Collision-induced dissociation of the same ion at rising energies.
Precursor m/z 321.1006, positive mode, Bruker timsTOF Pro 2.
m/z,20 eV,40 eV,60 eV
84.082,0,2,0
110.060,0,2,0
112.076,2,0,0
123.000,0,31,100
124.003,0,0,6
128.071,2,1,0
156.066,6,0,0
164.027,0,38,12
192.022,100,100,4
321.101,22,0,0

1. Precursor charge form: [M+H]+
2. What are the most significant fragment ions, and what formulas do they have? 192.022 C10H7ClNO+, 164.027 C9H7ClN+
3. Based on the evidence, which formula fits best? C16H17ClN2O3
4. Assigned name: 1-(3-chloro-1-methyl-1H-indole-2-carbonyl)piperidine-4-carboxylic acid
5. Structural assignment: Cn1c(C(=O)N2CCC(C(=O)O)CC2)c(Cl)c2ccccc21
